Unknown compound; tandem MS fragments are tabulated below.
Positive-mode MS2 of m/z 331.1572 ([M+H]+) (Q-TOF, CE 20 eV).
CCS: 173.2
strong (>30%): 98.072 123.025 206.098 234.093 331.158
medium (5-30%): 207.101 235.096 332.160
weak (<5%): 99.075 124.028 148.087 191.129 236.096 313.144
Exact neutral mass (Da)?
330.1492
Key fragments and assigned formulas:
234.093 C13H13FNO2+, 206.098 C12H13FNO+, 123.025 C7H4FO+
Which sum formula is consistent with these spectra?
C17H19FN4O2
What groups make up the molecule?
amide; benzene ring; piperidine; pyrazole; aryl fluoride
Elucidated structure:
c1cc(NC(=O)C2CCN(C(=O)c3ccc(F)cc3)CC2)nn1C
